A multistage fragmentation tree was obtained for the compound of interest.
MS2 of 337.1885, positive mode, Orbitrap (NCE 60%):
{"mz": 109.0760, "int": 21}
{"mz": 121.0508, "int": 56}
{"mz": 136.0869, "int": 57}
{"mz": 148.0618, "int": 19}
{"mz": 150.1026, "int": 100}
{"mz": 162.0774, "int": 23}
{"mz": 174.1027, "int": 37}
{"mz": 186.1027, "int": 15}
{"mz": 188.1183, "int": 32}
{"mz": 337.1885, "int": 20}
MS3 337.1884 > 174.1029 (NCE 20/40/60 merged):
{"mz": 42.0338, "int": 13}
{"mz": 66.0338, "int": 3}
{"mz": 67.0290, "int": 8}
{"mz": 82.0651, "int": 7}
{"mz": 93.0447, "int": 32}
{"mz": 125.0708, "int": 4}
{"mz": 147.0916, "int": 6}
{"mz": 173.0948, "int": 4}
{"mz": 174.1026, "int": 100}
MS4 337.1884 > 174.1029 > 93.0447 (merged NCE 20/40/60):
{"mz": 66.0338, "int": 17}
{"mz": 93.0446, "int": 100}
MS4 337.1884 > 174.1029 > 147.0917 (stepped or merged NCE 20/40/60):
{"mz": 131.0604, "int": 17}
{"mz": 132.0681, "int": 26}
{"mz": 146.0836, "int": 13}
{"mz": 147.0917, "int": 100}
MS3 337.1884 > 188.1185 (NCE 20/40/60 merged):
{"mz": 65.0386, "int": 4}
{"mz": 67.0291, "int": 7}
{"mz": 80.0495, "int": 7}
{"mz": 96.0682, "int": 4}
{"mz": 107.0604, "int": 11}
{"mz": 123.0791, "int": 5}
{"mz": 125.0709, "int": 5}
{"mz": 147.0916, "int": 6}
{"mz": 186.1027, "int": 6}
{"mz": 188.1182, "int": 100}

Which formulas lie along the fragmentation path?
C17H21N8+ -(C7H9N5)-> C10H12N3+ -(C5H7N)-> C5H5N2+
C17H21N8+ -(C7H9N5)-> C10H12N3+ -(CHN)-> C9H11N2+
C17H21N8+ -(C6H7N5)-> C11H14N3+
Selected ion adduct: [M+H]+
Molecular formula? C17H20N8
Structural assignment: n1c(C)cc(C)nc1N1CC2CN(c3ccc4nncn4n3)CC2C1
